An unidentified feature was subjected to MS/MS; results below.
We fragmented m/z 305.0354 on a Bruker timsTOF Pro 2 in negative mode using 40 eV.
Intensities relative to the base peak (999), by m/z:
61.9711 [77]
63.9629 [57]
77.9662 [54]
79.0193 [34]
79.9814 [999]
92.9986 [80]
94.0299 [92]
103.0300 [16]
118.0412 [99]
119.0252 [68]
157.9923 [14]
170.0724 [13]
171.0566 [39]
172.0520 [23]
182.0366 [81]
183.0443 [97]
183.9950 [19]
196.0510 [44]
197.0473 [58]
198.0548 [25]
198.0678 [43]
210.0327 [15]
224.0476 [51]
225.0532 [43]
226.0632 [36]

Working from [M-H]-: M = 305.0354 + 1.0073 = 306.0427 Da.
Entry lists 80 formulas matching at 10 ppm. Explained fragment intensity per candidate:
C12H10N4O4S +1.3 ppm, 98%
C9H11FN4O5S -2.4 ppm, 97%
C10H15N2O5PS -4.1 ppm, 95%
C12H10N4O4S (+1.3 ppm, RDBE 10) gives the best fit to the product ions.
Main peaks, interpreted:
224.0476 C12H6N3O2-, loss of H3NO2S
196.0510 C11H6N3O-, loss of CH3NO3S
182.0366 C10H4N3O-, loss of C2H5NO3S
119.0252 C6H3N2O-, loss of C6H6N2O3S
118.0412 C6H4N3-, loss of C6H5NO4S
79.9814 H2NO2S-, loss of C12H7N3O2
77.9662 NO2S-, loss of C12H9N3O2
63.9629 O2S-, loss of C12H9N4O2
61.9711 NOS-, loss of C12H9N3O3
These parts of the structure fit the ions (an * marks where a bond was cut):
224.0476 *c1cc(-c2nc(-c3ccncc3)no2)oc1C
79.9814 *S(N)(=O)=O
77.9662 *S(N)(=O)=O
Best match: 2-methyl-5-[3-(pyridin-4-yl)-1,2,4-oxadiazol-5-yl]furan-3-sulfonamide (C12H10N4O4S), SMILES Cc1oc(-c2nc(-c3ccncc3)no2)cc1S(N)(=O)=O
